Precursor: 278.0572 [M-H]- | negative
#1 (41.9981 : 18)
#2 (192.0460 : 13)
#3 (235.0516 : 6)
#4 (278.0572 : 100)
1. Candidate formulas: C7H10F5N3O3 (+0.9 ppm), C13H11F2N3S (+1.1 ppm), C9H14ClF4NO2 (-1.6 ppm), C12H10FN3O4 (-3.8 ppm), C9H10N7O2P (+4.0 ppm); 17 CHNOPSFCl formulas within 5 ppm
2. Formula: C12H10FN3O4
3. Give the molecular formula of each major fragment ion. 235.0516 C11H8FN2O3-; 192.0460 C10H7FNO2-; 41.9981 CNO-
4. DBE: 9
5. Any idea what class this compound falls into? Imidazolidines
6. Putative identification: Fidarestat
7. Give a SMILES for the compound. O1c2ccc(F)cc2C2(CC1C(N)=O)NC(=O)NC2=O
8. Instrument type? Orbitrap ID-X
9. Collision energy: 20% (normalized)
